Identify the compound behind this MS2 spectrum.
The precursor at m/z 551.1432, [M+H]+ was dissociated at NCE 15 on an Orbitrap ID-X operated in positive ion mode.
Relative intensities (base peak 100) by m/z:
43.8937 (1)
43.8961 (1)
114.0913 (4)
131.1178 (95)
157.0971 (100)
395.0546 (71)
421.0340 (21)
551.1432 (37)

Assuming [M+H]+, what neutral mass results? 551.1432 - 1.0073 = 550.1359 Da.
Mass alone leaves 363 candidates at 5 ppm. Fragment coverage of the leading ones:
C28H22N8OS2 +0.2 ppm, 99%
C24H19FN8O7 -0.3 ppm, 99%
C25H23FN8O2S2 -1.9 ppm, 99%
C25H23FN8O2S2 or C28H22N8OS2? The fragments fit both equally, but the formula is C25H23FN8O2S2 (-1.9 ppm, RDBE 18).
Fragment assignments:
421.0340 C19H10FN6OS2+, loss of C6H14N2O
395.0546 C18H12FN6S2+, loss of C7H12N2O2
157.0971 C7H13N2O2+, loss of C18H11FN6S2
131.1178 C6H15N2O+, loss of C19H9FN6OS2
114.0913 C6H12NO+, loss of C19H12FN7OS2
These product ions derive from O=C(NCCN1CCOCC1)Nc1nc2ccc(Sc3nnc4ccc(-c5ccc(F)cc5)nn34)cc2s1, molecular formula C25H23FN8O2S2.
Classification: Organoheterocyclic compounds > Diazines > Pyridazines and derivatives
